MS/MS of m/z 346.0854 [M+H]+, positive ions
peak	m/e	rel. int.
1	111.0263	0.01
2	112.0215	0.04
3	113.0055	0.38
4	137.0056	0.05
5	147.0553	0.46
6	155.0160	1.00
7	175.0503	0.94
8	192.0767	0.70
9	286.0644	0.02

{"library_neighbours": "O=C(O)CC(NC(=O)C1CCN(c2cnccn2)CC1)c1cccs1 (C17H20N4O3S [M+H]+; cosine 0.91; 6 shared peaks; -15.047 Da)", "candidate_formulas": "C16H15N3O4S (-0.6 ppm), C19H11F4NO (+1.3 ppm), C10H16N7O3PS (+2.4 ppm), C10H21Cl2N5O2S (-3.4 ppm); 47 CHNOPSFCl formulas within 5 ppm", "formula": "C16H15N3O4S", "fragments": "192.0767 C9H10N3O2+; 175.0503 C9H7N2O2+; 155.0160 C7H7O2S+; 147.0553 C8H7N2O+; 137.0056 C7H5OS+", "groups": "carboxylic acid, amide, benzene ring, thiophene, imidazole", "smiles": "O=C(O)CC(NC(=O)Cn1c(=O)[nH]c2ccccc21)c1cccs1", "instrument": "Orbitrap ID-X", "collision_energy": "20% (normalized)"}
